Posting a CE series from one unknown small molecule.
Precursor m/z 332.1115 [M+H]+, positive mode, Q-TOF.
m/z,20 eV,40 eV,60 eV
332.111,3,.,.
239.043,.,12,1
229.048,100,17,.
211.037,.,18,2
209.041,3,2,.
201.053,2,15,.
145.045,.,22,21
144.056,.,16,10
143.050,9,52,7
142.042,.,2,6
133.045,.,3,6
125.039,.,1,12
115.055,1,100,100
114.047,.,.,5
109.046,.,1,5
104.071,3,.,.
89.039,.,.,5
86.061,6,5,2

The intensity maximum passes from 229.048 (C11H8F3O2+) at low energy to 115.055 (C9H7+) at high energy.
- Annotated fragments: 229.048 C11H8F3O2+; 211.037 C11H6F3O+; 201.053 C10H8F3O+; 143.050 C10H7O+; 125.039 C10H5+; 115.055 C9H7+
- Which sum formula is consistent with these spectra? C15H16F3NO4
- Structure, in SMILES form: O=C(O)CCCNC(=O)C1CC1c1ccccc1OC(F)(F)F
- State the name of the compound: 4-({2-[2-(trifluoromethoxy)phenyl]cyclopropyl}formamido)butanoic acid
